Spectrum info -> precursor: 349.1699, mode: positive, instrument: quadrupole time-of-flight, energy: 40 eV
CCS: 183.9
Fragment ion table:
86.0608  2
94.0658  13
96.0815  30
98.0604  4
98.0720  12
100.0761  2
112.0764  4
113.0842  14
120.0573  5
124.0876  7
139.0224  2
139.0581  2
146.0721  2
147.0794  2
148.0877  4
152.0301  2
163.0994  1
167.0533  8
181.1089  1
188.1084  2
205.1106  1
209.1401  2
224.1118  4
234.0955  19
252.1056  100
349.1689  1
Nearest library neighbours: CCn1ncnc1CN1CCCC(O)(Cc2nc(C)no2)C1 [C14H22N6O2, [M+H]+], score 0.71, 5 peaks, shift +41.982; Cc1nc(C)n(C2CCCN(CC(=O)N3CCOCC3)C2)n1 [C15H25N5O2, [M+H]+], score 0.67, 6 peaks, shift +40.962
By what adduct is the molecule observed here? [M+H]+
Proposed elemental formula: C17H24N4O2S
Structure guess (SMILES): CCc1nc(C2CC(O)CN2CCOc2ccc(SC)cc2)n[nH]1
